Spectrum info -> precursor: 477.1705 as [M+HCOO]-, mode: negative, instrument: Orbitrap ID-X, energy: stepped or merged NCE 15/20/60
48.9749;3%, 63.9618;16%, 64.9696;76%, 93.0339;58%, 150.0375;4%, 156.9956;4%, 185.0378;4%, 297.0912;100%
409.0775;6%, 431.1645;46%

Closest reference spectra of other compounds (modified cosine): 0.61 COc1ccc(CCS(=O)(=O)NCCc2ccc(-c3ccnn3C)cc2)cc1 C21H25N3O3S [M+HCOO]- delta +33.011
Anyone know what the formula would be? C22H28N2O5S
Which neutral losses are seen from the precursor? CH2O2 (formic acid from the adduct) to 431.1645
Output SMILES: C(CS(=O)(=O)NCC1CCN(C(=O)Oc2ccccc2)CC1)c1ccc(OC)cc1
